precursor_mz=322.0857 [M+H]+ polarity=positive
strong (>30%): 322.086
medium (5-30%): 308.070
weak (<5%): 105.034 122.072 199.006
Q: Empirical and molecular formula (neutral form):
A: C14H15N3O4S
Q: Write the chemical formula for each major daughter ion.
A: 308.070 C13H14N3O4S+
Q: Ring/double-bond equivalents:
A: 9
Q: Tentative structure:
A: COC(=O)c1ccc(S(=O)(=O)N2CCn3nccc3C2)cc1
Q: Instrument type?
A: Orbitrap ID-X
Q: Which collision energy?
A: NCE 20%
